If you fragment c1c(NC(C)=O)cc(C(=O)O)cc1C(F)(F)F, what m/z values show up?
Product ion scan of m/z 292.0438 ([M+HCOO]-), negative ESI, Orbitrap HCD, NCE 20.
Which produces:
productMz <- c(246.0375, 202.0476, 160.0375)
intensity <- c(100, 53, 8)
assignment <- c("C10H7F3NO3-", "C9H7F3NO-", "C7H5F3N-")
